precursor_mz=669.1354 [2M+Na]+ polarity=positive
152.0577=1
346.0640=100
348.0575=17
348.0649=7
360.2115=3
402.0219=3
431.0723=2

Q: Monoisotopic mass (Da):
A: 323.0747
Q: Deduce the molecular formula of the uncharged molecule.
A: C16H18ClNO2S
Q: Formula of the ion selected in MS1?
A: C32H36Cl2N2NaO4S2+
Q: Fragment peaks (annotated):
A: 346.0640 C16H18ClNNaO2S+
Q: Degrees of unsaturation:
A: 8
Q: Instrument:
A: Bruker timsTOF Pro 2
Q: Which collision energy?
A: stepped 20/40/60 eV
Q: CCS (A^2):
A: 243.4
